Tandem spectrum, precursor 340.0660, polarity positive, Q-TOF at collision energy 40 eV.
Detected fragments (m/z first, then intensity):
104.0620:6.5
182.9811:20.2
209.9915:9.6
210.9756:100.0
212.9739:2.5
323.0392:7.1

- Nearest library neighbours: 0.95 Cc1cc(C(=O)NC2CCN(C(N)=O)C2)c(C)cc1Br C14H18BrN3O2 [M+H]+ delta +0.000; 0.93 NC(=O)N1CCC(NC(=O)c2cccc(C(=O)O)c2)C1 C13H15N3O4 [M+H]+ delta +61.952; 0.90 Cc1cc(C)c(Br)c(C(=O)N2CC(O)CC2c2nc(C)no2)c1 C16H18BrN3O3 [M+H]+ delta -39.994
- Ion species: [M+H]+
- What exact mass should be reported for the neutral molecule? 339.0582
- State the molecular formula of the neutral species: C14H18BrN3O2
- Note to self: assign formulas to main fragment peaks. 323.0392 C14H16BrN2O2+, 210.9756 C9H8BrO+, 209.9915 C9H9BrN+, 182.9811 C8H8Br+, 104.0620 C8H8+
- Observed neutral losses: H3N (ammonia) to 323.0392
- Number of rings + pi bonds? 7
- Please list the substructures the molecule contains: amide, urea, benzene ring, pyrrolidine, aryl bromide
- Top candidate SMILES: Cc1cc(C)c(Br)c(C(=O)NC2CCN(C(N)=O)C2)c1
